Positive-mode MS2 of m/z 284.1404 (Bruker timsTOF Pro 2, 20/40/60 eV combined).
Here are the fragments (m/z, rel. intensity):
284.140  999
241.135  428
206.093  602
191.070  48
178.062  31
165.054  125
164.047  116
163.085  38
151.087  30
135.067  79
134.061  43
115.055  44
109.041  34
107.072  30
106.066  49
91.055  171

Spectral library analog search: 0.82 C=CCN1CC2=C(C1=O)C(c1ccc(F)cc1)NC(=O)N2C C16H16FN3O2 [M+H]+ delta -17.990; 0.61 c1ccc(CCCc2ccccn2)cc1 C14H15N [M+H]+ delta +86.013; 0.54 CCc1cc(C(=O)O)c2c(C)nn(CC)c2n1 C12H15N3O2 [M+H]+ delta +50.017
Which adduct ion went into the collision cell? [M+H]+
What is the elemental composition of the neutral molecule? C16H17N3O2
Formula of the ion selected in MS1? C16H18N3O2+
In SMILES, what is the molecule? C=CCN1CC2=C(C1=O)C(c1ccccc1)NC(=O)N2C
